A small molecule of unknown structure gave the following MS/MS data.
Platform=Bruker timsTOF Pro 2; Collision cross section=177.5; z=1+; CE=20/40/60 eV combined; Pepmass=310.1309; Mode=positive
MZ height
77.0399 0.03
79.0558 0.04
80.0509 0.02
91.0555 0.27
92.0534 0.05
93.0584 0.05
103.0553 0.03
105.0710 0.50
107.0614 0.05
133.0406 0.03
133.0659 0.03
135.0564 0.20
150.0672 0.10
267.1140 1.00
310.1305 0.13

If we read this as [M+H]+, the neutral should be 310.1309 - 1.0073 = 309.1236 Da.
Only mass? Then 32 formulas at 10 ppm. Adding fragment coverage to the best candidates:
C16H15N5O2 +3.4 ppm, 94%
C16H23NOS2 +4.9 ppm, 80%
C13H19ClF3N3 +5.4 ppm, 82%
C11H15F4N5O +7.6 ppm, 94%
Rather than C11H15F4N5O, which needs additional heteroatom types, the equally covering C16H15N5O2 is selected (+3.4 ppm, RDBE 12).
So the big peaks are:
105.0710 C8H9+, loss of C8H7N5O2
93.0584 C6H7N+, loss of C10H9N4O2
91.0555 C7H7+, loss of C9H9N5O2; benzyl/tropylium
79.0558 C6H7+, loss of C10H9N5O2
77.0399 C6H5+, loss of C10H11N5O2; phenyl
Likely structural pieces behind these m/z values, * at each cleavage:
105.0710 *CCc1ccccc1
93.0584 *Nc1ccc(*)cc1
91.0555 *Cc1ccccc1
79.0558 *c1ccccc1
Spectrum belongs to N-[4-(5-oxo-4,5-dihydro-1H-1,2,3,4-tetrazol-1-yl)phenyl]-3-phenylpropanamide (C16H15N5O2); structure given as O=C(CCc1ccccc1)Nc1ccc(-n2nn[nH]c2=O)cc1.
